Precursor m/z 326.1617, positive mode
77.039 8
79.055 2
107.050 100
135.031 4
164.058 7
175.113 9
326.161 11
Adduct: [M+H]+
Formula: C17H19N5O2
Fragments: 175.113 C12H15O+, 164.058 C6H6N5O+, 135.031 C5H3N4O+, 107.050 C7H7O+, 77.039 C6H5+
Smiles: O=c1nc(NCc2ccc(OC3CCCC3)cc2)[nH]c2[nH]ncc12
Instrument: Bruker timsTOF Pro 2
Collision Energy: 20/40/60 eV combined
Ccs: 183.3
